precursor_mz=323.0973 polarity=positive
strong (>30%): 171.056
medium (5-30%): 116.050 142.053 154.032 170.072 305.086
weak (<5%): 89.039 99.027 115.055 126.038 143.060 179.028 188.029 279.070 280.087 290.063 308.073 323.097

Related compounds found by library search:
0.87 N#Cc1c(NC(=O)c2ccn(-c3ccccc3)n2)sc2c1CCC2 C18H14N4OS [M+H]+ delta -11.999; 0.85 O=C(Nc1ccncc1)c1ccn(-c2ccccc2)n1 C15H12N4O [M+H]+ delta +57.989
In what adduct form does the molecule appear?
[M+H]+
Monoisotopic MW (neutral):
322.0888
Which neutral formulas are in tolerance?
C12H17F2N2O4P (+1.9 ppm), C17H14N4OS (+3.7 ppm), C12H22Cl2F2O3 (-4.3 ppm), C14H24ClO2PS (-7.1 ppm), C12H19ClN2O6 (-9.8 ppm); 72 CHNOPSFCl formulas within 10 ppm
Composition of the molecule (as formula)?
C17H14N4OS
Annotated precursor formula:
C17H15N4OS+
Substructures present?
amide, nitrile, benzene ring, thiophene, pyrazole
Structure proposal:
CCc1cc(C#N)c(NC(=O)c2ccn(-c3ccccc3)n2)s1
Which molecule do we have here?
N-(3-cyano-5-ethylthiophen-2-yl)-1-phenyl-1H-pyrazole-3-carboxamide
Which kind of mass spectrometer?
Bruker timsTOF Pro 2
Which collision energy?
40 eV
